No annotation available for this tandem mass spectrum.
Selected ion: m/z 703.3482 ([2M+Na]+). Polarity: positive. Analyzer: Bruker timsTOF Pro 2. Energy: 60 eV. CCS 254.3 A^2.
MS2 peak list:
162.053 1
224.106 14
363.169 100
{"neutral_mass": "340.1787", "formula": "C20H24N2O3", "rdbe": "10", "groups": "urea; benzene ring; piperidine", "smiles": "O=C(NC1CC2CCC1O2)N1CCCC2(C=Cc3ccccc3O2)C1"}
